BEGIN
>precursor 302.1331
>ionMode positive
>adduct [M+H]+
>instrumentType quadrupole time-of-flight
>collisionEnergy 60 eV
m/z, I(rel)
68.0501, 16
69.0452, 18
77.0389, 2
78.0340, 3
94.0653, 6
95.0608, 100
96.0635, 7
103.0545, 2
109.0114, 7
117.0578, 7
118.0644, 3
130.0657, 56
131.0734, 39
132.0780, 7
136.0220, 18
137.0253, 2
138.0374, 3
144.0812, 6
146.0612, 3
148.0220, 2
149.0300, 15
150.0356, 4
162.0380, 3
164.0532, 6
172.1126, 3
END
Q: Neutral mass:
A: 301.1249
Q: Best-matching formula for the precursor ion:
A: C16H20N3OS+
Q: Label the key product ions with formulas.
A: 136.0220 C7H6NS+; 131.0734 C9H9N+; 130.0657 C9H8N+; 95.0608 C5H7N2+; 69.0452 C3H5N2+
Q: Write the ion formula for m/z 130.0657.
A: C9H8N+
Q: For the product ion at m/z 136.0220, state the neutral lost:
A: C9H14N2O
Q: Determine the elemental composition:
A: C16H19N3OS
Q: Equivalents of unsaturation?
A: 9
Q: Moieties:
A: amide; thioether; benzene ring; pyrazole
Q: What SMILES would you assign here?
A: CC1CCN(C(=O)C(C)n2cccn2)c2ccccc2S1
Q: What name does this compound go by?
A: 1-(2-methyl-2,3,4,5-tetrahydro-1,5-benzothiazepin-5-yl)-2-(1H-pyrazol-1-yl)propan-1-one
